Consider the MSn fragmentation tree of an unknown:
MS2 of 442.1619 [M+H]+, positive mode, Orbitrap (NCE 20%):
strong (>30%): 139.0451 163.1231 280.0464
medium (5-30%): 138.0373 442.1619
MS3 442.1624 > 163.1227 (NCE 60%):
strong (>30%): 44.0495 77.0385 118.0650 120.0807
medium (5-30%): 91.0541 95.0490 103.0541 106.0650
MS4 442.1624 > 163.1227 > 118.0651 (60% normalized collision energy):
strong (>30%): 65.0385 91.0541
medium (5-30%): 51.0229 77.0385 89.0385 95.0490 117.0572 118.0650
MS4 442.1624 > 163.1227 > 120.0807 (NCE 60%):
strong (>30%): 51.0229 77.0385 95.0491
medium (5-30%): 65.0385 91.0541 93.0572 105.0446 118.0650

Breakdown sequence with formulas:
C23H28N3O2S2+ -(C13H13NO2S2)-> C10H15N2+ -(C2H7N)-> C8H8N+
C23H28N3O2S2+ -(C13H13NO2S2)-> C10H15N2+ -(C2H5N)-> C8H10N+
{"formula": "C23H27N3O2S2", "smiles": "CC(NS(=O)(=O)c1ccccc1)C(c1cccs1)N1CCN(c2ccccc2)CC1"}
